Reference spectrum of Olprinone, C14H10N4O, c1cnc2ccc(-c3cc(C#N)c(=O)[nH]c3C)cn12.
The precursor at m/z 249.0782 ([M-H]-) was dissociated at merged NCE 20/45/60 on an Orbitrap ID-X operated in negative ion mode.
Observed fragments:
# major (above 30% of base peak)
249.0775 [C14H9N4O-]
# moderate (5-30%)
41.9981 [CNO-]; 206.0719 [C13H8N3-]; 208.0512 [C12H6N3O-]
# minor (below 5%)
156.0326; 169.0404; 247.0622
